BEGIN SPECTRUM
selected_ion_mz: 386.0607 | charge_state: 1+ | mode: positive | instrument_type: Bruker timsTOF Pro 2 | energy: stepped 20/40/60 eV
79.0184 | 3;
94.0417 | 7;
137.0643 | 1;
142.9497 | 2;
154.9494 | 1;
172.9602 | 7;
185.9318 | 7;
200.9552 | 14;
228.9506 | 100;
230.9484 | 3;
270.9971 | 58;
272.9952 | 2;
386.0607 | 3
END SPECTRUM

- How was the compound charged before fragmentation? [M+H]+
- Can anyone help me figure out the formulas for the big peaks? 270.9971 C11H12BrO3+, 228.9506 C8H6BrO3+, 200.9552 C7H6BrO2+, 172.9602 C6H6BrO+
- Neutral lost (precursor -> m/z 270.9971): C5H9NO2
- What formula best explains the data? C16H20BrNO5
- Groups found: carboxylic acid, amide, methoxy, benzene ring, pyrrolidine, aryl bromide
- Give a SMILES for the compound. CCCOc1c(Br)cc(C(=O)N2CCCC2C(=O)O)cc1OC
